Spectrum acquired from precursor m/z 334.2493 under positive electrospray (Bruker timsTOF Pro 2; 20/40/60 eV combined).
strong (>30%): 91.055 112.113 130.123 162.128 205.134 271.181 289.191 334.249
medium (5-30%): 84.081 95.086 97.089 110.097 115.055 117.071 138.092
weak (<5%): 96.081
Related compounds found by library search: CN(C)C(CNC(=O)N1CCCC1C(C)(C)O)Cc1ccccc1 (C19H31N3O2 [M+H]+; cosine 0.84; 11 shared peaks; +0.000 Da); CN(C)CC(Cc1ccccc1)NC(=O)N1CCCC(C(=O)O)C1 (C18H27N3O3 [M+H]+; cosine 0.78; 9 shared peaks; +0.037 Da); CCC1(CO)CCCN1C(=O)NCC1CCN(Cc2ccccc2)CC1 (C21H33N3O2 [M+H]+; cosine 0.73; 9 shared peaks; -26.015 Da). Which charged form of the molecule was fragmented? [M+H]+. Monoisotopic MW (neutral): 333.2416. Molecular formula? C19H31N3O2. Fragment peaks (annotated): 289.191 C17H25N2O2+; 205.134 C12H17N2O+; 130.123 C7H16NO+; 112.113 C7H14N+; 91.055 C7H7+. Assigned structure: CN(C)CC(Cc1ccccc1)NC(=O)N1CCCC1C(C)(C)O. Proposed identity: N-[1-(dimethylamino)-3-phenylpropan-2-yl]-2-(2-hydroxypropan-2-yl)pyrrolidine-1-carboxamide.
